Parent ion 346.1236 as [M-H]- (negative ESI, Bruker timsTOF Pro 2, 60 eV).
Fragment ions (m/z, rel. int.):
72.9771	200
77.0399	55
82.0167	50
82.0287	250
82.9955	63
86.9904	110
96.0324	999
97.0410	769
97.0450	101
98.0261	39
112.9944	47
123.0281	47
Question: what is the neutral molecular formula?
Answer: C17H21N3O3S
Question: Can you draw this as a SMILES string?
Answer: CCC(NC(=O)CSCC(=O)Nc1cc(C)on1)c1ccccc1
